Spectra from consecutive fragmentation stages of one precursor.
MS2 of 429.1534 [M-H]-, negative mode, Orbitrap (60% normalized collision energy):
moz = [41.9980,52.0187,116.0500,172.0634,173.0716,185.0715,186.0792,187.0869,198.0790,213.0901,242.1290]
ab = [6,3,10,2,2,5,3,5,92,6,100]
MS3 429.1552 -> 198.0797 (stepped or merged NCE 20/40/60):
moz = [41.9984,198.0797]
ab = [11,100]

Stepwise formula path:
C22H20F3N4O2- -(C10H10F3N2O)-> C12H10N2O-
Predicted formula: C22H21F3N4O2. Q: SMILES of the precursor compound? Cc1cccc(C2=NC3(CCN(C(=O)Nc4ccccc4C(F)(F)F)CC3)NC2=O)c1.
